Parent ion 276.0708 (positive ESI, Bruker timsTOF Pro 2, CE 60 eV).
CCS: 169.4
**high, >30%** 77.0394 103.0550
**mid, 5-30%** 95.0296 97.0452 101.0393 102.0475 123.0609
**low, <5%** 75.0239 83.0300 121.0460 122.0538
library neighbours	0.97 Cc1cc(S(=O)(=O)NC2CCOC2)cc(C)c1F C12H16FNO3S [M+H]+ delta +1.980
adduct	[M+H]+
neutral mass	275.0628
candidate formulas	C8H15F2NO5S (-1.4 ppm), C11H14FNO4S (+2.8 ppm), C7H19ClN3O2PS (+4.0 ppm); 31 CHNOPSFCl formulas within 10 ppm
formula	C11H14FNO4S
smiles	Cc1cc(S(=O)(=O)N(C)CC(=O)O)cc(C)c1F
